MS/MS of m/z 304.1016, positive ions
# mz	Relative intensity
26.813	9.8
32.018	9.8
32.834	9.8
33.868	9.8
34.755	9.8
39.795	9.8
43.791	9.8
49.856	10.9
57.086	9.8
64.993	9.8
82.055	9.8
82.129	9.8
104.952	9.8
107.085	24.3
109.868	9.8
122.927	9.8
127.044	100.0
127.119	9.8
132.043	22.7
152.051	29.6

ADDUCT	[M+H]+
FORMULA	C13H18FNO4S
FRAGMENTS	64.993 H3NOS+
SMILES	COC1(CS(=O)(=O)Nc2ccc(F)cc2OC)CCC1
NAME	N-(4-fluoro-2-methoxyphenyl)-1-(1-methoxycyclobutyl)methanesulfonamide
INSTRUMENT	Bruker timsTOF Pro 2
COLLISION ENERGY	60 eV
CCS	174.1
